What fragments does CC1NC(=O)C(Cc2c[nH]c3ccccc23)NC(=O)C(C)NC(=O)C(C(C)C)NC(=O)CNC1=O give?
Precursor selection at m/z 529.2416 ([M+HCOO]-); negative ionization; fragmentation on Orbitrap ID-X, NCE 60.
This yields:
strong (>30%): 197.1036 225.1350 243.1456
medium (5-30%): 127.0506 183.0881 201.0987 215.1142 354.1782
